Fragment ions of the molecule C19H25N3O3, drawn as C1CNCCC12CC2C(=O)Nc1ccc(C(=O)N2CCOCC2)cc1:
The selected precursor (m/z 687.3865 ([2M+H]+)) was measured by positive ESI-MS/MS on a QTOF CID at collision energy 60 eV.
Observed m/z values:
Ion m/z = 344.196; 315.171; 207.113; 138.090; 109.067
norm. int. = 42; 85; 100; 13; 11
Collision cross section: 268.4
